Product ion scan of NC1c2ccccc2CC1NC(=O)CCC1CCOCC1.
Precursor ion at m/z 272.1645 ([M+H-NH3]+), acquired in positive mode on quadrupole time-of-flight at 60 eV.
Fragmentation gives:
77.039	15	C6H5+
79.055	8	C6H7+
90.047	8	C7H6+
91.055	14	C7H7+
95.086	4	C7H11+
105.070	10	C8H9+
115.055	58	C9H7+
117.058	100	C8H7N+
130.066	23	C9H8N+
131.073	14	C9H9N+
132.081	54	C9H10N+
Ion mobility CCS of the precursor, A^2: 180.8
